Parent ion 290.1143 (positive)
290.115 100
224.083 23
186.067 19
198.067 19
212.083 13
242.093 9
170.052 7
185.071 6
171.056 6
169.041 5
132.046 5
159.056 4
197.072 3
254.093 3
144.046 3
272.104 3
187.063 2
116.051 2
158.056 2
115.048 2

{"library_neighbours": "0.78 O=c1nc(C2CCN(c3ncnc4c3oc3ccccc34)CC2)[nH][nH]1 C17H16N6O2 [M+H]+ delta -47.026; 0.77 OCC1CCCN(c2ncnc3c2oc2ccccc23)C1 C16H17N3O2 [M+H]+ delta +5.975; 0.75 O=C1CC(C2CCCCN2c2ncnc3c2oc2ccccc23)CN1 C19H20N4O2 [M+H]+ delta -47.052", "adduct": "[M+H]+", "formula": "C14H15N3O4", "fragments": "224.083 C13H10N3O+, 198.067 C11H8N3O+, 186.067 C10H8N3O+", "smiles": "OCC(O)(CO)CNc1ncnc2c1oc1ccccc12", "instrument": "Bruker timsTOF Pro 2", "collision_energy": "20/40/60 eV combined", "ccs": "166.4"}
